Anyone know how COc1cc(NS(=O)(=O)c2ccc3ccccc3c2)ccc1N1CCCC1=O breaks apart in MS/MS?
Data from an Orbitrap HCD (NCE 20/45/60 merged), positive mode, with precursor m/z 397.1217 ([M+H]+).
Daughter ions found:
- BIG PEAKS (above 30% of base peak): 137.0707, 205.0970, 397.1213
- MID-SIZE PEAKS (5-30%): 69.0332, 162.0912, 163.0864, 178.1100, 206.1048
- SMALL PEAKS (below 5%): 109.0757, 135.0550, 150.0785, 173.0709, 177.1021
